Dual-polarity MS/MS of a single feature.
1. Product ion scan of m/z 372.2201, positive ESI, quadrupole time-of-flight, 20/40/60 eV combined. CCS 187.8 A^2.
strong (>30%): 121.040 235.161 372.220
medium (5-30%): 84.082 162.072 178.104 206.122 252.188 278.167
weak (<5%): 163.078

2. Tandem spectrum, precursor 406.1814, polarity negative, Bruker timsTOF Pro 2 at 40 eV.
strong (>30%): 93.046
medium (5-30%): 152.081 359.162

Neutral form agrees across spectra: 371.2128 from 372.2201 as [M+H]+; 371.2120 from 406.1814 as [M+Cl]-.
Determine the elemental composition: C20H26FN5O. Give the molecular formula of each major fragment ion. from the [M+H]+ precursor, 252.188 C14H23FN3+, 235.161 C14H20FN2+, 206.122 C12H15FN2+, 178.104 C11H13FN+, 121.040 C6H5N2O+. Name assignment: 3-{1-[2-(4-ethylpiperazin-1-yl)-5-fluorophenyl]ethyl}-1-(pyridin-3-yl)urea. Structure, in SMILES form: CCN1CCN(c2ccc(F)cc2C(C)NC(=O)Nc2cccnc2)CC1.
